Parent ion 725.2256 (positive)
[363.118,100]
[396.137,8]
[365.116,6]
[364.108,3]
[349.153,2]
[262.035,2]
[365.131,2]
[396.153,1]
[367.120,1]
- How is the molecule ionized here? [2M+H]+
- Formula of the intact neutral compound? C18H19FN2O3S
- What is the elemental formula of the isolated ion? C36H39F2N4O6S2+
- For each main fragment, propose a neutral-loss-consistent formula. 363.118 C18H20FN2O3S+
- Instrument: Bruker timsTOF Pro 2
- CE: 20 eV
- CCS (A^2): 264.1
